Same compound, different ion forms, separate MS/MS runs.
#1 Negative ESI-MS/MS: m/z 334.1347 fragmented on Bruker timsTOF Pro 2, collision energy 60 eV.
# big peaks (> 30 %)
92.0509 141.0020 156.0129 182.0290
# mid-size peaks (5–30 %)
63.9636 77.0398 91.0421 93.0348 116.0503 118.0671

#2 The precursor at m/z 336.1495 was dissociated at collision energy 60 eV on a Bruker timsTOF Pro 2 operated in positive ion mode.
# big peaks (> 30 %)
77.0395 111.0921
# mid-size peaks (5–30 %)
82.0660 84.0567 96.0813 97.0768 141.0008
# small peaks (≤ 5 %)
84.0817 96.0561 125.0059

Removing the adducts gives 335.1420 from 334.1347 as [M-H]-, 335.1422 from 336.1495 as [M+H]+.
Deduce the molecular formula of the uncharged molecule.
C15H21N5O2S
Annotated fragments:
from the [M-H]- precursor, 182.0290 C8H8NO2S-, 156.0129 C6H6NO2S-, 141.0020 C6H5O2S-, 92.0509 C6H6N-, 77.0398 C6H5-
What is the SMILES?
Cn1nncc1CN1CCC(NS(=O)(=O)c2ccccc2)CC1
